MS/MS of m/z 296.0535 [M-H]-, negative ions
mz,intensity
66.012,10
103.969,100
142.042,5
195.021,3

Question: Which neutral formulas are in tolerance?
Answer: C12H15N3O2S2 (+0.7 ppm), C11H11N3O7 (+3.6 ppm), C11H20ClNO2S2 (-5.5 ppm), C14H13F2NO2S (-9.2 ppm); 53 CHNOPSFCl formulas within 10 ppm
Question: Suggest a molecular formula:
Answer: C12H15N3O2S2
Question: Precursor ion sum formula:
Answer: C12H14N3O2S2-
Question: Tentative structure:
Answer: CC(C)c1nnc(NS(=O)(=O)Cc2ccccc2)s1
Question: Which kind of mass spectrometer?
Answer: Bruker timsTOF Pro 2
Question: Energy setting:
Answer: 60 eV
Question: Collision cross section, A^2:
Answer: 165.6
